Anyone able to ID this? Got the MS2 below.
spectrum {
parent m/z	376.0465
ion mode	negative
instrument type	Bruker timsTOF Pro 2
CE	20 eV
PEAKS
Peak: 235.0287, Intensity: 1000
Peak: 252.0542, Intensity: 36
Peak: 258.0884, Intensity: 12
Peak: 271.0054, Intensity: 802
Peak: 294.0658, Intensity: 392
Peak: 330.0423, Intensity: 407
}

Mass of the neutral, [M+HCOO]- basis: 376.0465 - 44.9982 = 331.0483 Da
Formula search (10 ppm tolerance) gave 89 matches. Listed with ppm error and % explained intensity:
C11H11ClFN5O4 -0.2 ppm, 100%
C10H11FN5O5P +0.3 ppm, 100%
C13H15Cl2N3O3 -2.3 ppm, 100%
C14H10ClN5O3 +3.3 ppm, 100%
C12H7ClFN9 -4.2 ppm, 100%
In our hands C13H15Cl2N3O3 and C14H10ClN5O3 covered the product ions equally; we went with C13H15Cl2N3O3 (-2.3 ppm, RDBE 7).
How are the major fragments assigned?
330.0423 C13H14Cl2N3O3-, loss of formic acid from the adduct (CH2O2)
294.0658 C13H13ClN3O3-, loss of CH3ClO2
271.0054 C11H9Cl2N2O2-, loss of C3H7NO3
252.0542 C11H11ClN3O2-, loss of C3H5ClO3
235.0287 C11H8ClN2O2-, loss of C3H8ClNO3
The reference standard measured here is 2-[1-(3,5-dichloropyridine-4-carbonyl)-3-hydroxypiperidin-3-yl]acetamide, C13H15Cl2N3O3, NC(=O)CC1(O)CCCN(C(=O)c2c(Cl)cncc2Cl)C1.
